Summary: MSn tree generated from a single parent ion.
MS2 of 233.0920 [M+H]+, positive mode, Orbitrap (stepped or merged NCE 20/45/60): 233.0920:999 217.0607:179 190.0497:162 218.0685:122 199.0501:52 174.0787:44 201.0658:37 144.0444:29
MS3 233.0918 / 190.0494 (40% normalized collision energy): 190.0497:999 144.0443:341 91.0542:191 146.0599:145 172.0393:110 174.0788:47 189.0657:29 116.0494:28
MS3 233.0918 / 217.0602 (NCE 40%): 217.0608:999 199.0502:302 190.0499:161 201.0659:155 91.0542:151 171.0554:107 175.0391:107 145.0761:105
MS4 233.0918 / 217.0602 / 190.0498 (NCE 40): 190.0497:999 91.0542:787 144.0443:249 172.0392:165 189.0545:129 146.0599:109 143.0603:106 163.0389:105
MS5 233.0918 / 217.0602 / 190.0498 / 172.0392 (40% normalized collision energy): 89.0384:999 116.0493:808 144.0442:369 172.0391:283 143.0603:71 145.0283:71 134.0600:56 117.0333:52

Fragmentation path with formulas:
C12H13N2O3+, minus C2H5N gives C10H8NO3+
C12H13N2O3+, minus CH4 gives C11H9N2O3+, minus CHN gives C10H8NO3+, minus H2O gives C10H6NO2+
Q: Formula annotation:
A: C12H12N2O3
Q: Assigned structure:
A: COc1ccc(C(=O)O)cc1-c1ccnn1C
